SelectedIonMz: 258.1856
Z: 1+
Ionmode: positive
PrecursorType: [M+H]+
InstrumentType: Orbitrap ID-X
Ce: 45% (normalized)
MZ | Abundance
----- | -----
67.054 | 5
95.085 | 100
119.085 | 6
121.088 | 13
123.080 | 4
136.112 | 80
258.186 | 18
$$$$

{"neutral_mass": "257.1780", "precursor_ion": "C17H24NO+", "fragments": "136.112 C9H14N+, 121.088 C8H11N+, 119.085 C9H11+, 95.085 C7H11+, 67.054 C5H7+", "formula": "C17H23NO", "rdbe": "7", "class": "Monoterpenoids", "groups": "amide, benzene ring", "smiles": "Cc1cc(C)c(NC(=O)C2CC3CCC2C3)c(C)c1"}
